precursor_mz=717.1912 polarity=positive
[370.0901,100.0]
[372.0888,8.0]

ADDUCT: [2M+Na]+
NEUTRAL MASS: 347.1003
FORMULA: C15H19F2NO4S
INSTRUMENT: Bruker timsTOF Pro 2
COLLISION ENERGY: 40 eV
CCS: 250.2
